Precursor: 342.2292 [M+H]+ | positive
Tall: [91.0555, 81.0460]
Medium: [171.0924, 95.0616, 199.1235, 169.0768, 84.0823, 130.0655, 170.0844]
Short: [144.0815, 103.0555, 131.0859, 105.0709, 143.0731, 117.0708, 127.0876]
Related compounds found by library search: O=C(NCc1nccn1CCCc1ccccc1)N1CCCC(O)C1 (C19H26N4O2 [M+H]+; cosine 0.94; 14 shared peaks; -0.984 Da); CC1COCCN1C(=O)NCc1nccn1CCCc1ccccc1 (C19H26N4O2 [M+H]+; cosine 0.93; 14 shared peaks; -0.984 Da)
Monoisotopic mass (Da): 341.2216
Which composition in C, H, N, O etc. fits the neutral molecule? C19H27N5O
Q: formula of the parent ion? C19H28N5O+
Which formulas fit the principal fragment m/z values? 95.0616 C5H7N2+, 91.0555 C7H7+, 81.0460 C4H5N2+
Any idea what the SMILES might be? O=C(NCc1nccn1CCCc1ccccc1)NCC1CCCN1
Structure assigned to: 1-{[1-(3-phenylpropyl)-1H-imidazol-2-yl]methyl}-3-[(pyrrolidin-2-yl)methyl]urea
MS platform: Bruker timsTOF Pro 2
Energy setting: 60 eV
CCS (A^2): 182.7
